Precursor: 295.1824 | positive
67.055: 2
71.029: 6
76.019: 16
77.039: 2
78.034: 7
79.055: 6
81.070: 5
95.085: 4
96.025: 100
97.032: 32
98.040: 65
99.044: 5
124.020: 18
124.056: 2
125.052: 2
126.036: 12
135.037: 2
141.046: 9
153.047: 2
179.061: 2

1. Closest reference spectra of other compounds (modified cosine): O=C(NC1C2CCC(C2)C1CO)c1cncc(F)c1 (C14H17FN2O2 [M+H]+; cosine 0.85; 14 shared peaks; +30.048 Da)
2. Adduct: [M+H]+
3. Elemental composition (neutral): C16H23FN2O2
4. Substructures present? amide; alcohol; pyridine; aryl fluoride
5. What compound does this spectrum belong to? N-[2-(cyclohexylmethyl)-3-hydroxypropyl]-5-fluoropyridine-3-carboxamide
6. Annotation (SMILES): O=C(NCC(CO)CC1CCCCC1)c1cncc(F)c1
7. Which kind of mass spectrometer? Bruker timsTOF Pro 2
8. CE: 60 eV
9. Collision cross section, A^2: 182.8
